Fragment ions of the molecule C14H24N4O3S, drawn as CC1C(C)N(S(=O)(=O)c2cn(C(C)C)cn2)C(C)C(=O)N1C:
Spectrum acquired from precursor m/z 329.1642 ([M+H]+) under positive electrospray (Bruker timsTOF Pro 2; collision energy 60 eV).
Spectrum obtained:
mass | 173.0384 | 157.0438 | 155.1185 | 141.1033 | 130.9917 | 127.1240 | 114.9972 | 113.1080 | 113.0715 | 109.0770 | 98.0974 | 98.0614 | 96.0817 | 94.0660 | 87.0022 | 86.0978 | 85.0897 | 84.0826 | 81.0584 | 70.0665
height | 106 | 116 | 135 | 131 | 309 | 418 | 807 | 83 | 90 | 96 | 39 | 123 | 120 | 72 | 999 | 164 | 71 | 87 | 50 | 111
ann | - | C6H9N2OS+ | C8H15N2O+ | C7H13N2O+ | C3H3N2O2S+ | C7H15N2+ | C3H3N2OS+ | C6H13N2+ | - | C6H9N2+ | C6H12N+ | C5H8NO+ | C6H10N+ | C6H8N+ | C2H3N2S+ | C5H12N+ | C5H11N+ | C5H10N+ | C5H7N+ | C4H8N+
Collision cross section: 174.4
